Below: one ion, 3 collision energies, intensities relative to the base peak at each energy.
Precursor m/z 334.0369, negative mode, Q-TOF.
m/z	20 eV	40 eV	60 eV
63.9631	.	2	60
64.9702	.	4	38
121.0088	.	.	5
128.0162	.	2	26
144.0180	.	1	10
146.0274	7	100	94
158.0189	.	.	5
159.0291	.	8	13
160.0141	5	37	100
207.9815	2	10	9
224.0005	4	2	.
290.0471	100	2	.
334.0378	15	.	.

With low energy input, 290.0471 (C12H11F3NO2S-) is the prominent product ion; with high energy input, 160.0141 (C7H3F3O-) is.
{"adduct": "[M-H]-", "fragments": "290.0471 C12H11F3NO2S-; 160.0141 C7H3F3O-; 64.9702 HO2S-; 63.9631 O2S-", "formula": "C13H12F3NO4S", "smiles": "O=C(O)c1cc(C(F)(F)F)cc(S(=O)(=O)NC2C=CCC2)c1"}
